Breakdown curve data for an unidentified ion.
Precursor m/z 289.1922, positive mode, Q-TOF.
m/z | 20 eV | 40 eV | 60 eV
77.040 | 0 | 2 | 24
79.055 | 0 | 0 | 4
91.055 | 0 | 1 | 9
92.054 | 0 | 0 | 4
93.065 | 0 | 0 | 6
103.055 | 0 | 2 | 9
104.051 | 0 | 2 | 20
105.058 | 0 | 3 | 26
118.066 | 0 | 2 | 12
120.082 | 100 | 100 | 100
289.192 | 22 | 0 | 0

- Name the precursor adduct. [M+H]+
- Neutral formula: C17H24N2O2
- Annotated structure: C=CCOC1CCN(C(=O)CN(C)c2ccccc2)CC1
